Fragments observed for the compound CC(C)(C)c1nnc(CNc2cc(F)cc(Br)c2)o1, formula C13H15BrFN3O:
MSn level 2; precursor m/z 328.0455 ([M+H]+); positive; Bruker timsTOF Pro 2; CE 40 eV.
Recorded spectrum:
71.0242 59 C2H3N2O+
122.0411 7 C7H5FN+
123.0487 23 C7H6FN+
127.0870 100 C6H11N2O+
201.9670 94 C7H6BrFN+
